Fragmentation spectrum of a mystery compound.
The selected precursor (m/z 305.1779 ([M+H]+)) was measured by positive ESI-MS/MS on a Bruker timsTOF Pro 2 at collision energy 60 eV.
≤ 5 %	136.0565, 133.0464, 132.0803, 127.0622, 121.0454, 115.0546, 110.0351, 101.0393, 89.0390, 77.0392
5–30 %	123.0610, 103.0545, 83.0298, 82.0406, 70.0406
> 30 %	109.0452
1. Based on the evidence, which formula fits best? C16H21FN4O
2. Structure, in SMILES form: CC(C)(C)CC(NC(=O)Cn1ccnn1)c1ccc(F)cc1
